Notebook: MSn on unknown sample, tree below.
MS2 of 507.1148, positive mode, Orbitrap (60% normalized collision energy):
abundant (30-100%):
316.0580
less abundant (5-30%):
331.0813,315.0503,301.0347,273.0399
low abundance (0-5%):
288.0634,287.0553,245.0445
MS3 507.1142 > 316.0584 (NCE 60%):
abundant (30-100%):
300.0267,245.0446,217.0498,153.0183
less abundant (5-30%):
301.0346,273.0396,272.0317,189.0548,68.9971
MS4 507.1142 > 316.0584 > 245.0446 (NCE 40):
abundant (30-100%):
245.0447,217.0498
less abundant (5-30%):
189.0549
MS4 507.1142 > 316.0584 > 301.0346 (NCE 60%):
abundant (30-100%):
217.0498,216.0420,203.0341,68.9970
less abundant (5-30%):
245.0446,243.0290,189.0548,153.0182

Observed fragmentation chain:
C23H23O13+ -(C7H11O6)-> C16H12O7+ -(C3H3O2)-> C13H9O5+
C23H23O13+ -(C7H11O6)-> C16H12O7+ -(CH3)-> C15H9O7+
Identify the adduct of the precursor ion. [M+H]+
What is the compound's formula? C23H22O13
Class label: Flavonoid glycosides
Write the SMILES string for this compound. COc1cc(-c2oc3cc(OC4OC(C(=O)O)C(O)C(O)C4O)cc(O)c3c(=O)c2OC)ccc1O
